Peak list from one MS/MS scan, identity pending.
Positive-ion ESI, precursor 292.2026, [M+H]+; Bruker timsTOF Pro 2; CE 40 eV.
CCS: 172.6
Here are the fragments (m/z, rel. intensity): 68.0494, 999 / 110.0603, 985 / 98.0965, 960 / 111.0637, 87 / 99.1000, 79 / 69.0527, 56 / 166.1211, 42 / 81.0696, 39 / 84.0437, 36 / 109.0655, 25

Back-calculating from [M+H]+, 292.2026 - 1.0073 yields a neutral mass of 291.1953 Da.
8 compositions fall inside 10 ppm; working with C16H25N3O2 (+2.2 ppm; RDBE 6).
Key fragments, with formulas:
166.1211 C10H16NO+, loss of C6H10N2O
110.0603 C6H8NO+, loss of C10H18N2O
98.0965 C6H12N+, loss of C10H14N2O2
81.0696 C6H9+, loss of C10H17N3O2
68.0494 C4H6N+, loss of C12H20N2O2
Fragment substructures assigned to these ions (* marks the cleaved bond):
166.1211 *C1(C(=O)NCC=C)CCCCC1
110.0603 *Cc1c(C)noc1C
98.0965 *NC1(*)CCCCC1
81.0696 *C1(*)CCCCC1
Assigned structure Cc1onc(C)c1CNC1(C(=O)NCC=C)CCCCC1; molecular formula C16H25N3O2.
